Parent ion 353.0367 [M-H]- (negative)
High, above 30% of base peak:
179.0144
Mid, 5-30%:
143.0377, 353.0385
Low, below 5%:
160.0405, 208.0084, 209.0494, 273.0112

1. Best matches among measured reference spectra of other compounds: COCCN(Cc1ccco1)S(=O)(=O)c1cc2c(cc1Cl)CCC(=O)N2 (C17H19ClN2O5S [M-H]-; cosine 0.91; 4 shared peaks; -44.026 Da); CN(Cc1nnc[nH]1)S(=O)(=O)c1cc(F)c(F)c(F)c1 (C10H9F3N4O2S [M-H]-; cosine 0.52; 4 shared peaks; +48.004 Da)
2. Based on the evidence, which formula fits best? C15H15ClN2O4S
3. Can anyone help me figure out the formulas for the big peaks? 273.0112 C10H10ClN2O3S-; 208.0084 C9H6NO3S-
4. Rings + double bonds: 9
5. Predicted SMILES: CN(Cc1ccco1)S(=O)(=O)c1cc2c(cc1Cl)CCC(=O)N2
6. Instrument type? Bruker timsTOF Pro 2
7. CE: 40 eV
8. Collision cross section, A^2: 177.9
